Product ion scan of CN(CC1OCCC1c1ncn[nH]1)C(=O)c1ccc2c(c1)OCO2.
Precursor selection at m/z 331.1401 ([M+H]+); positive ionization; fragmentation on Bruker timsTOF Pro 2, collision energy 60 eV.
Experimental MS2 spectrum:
m/z | INTENSITY
149.024 | 909
122.072 | 26
121.029 | 1000
65.039 | 74
CCS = 178.5
